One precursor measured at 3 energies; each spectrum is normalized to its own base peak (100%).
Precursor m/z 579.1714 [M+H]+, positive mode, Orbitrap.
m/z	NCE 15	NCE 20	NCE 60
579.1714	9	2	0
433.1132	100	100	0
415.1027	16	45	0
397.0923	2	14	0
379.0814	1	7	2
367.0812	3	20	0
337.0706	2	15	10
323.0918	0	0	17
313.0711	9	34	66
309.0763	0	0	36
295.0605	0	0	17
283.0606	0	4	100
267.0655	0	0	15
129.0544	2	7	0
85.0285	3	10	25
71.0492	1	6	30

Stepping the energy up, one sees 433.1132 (C21H21O10+) lose its lead to 283.0606 (C16H11O5+).
FRAGMENTS: 433.1132 C21H21O10+, 415.1027 C21H19O9+, 397.0923 C21H17O8+, 367.0812 C20H15O7+, 337.0706 C19H13O6+, 323.0918 C19H15O5+, 313.0711 C17H13O6+, 309.0763 C18H13O5+
FORMULA: C27H30O14
CLASS: Flavonoids / Flavonoid glycosides
SMILES: CC1OC(OC2C(c3c(O)cc4oc(-c5ccc(O)cc5)cc(=O)c4c3O)OC(CO)C(O)C2O)C(O)C(O)C1O
NAME: isovitexin 2''-O-rhamnoside
